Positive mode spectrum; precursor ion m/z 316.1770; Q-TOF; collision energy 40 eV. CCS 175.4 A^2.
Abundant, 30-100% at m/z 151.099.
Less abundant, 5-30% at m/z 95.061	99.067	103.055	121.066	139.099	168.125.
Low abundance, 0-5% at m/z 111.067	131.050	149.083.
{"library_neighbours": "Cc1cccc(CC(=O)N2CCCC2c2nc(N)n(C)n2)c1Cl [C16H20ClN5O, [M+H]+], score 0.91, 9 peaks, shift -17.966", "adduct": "[M+H]+", "candidate_formulas": "C8H23ClFN9O (-0.3 ppm), C16H21N5O2 (+0.6 ppm), C9H26FN7S2 (+7.0 ppm); 23 CHNOPSFCl formulas within 10 ppm", "formula": "C16H21N5O2", "smiles": "C1CCC(c2nc(N)n(C)n2)N1C(=O)C(CO)c1ccccc1", "name": "1-[2-(5-amino-1-methyl-1H-1,2,4-triazol-3-yl)pyrrolidin-1-yl]-3-hydroxy-2-phenylpropan-1-one"}
